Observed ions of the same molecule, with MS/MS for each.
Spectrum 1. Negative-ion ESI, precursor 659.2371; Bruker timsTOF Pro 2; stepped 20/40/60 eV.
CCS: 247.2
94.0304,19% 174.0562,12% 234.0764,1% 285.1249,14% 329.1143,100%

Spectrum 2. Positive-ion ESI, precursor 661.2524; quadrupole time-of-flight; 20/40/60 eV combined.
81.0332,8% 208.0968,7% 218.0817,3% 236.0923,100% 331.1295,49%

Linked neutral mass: 330.1222 from 659.2371 as [2M-H]-, 330.1226 from 661.2524 as [2M+H]+
Formula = C17H18N2O5
Fragments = from the [2M-H]- precursor, 329.1143 C17H17N2O5-; 285.1249 C16H17N2O3-; 174.0562 C10H8NO2-; 94.0304 C5H4NO-
Smiles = O=C(O)C1CCCN(C(=O)c2ccc(Cn3ccccc3=O)o2)C1
